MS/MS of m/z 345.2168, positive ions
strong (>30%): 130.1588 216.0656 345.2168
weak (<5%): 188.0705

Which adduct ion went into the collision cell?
[M+H]+
Theoretical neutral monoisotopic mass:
344.2100
Formulas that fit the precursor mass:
C10H26F2N8O3 (-0.2 ppm), C17H32ClF3O (+0.4 ppm), C16H32F3O2P (+0.9 ppm), C20H28N2O3 (-1.4 ppm), C17H29FN2O4 (-4.7 ppm); 15 CHNOPSFCl formulas within 5 ppm
Identify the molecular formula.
C20H28N2O3
Which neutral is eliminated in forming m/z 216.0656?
C8H19N
From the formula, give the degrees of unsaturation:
8
SMILES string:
CC(C)CN(CC(C)C)C(=O)CCCN1C(=O)c2ccccc2C1=O
Which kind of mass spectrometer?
Orbitrap ID-X
CE:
NCE 20%
